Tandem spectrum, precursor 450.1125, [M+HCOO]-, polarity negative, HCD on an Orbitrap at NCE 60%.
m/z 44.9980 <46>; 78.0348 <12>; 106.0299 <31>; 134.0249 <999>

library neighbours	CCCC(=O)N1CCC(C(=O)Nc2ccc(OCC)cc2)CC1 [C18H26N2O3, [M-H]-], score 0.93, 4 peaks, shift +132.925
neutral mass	405.1147
formula	C22H19N3O3S
smiles	Cc1ccccc1-c1nnc(COc2ccc(NC(=O)Cc3cccs3)cc2)o1
name	N-(4-{[5-(2-METHYLPHENYL)-1,3,4-OXADIAZOL-2-YL]METHOXY}PHENYL)-2-(THIOPHEN-2-YL)ACETAMIDE
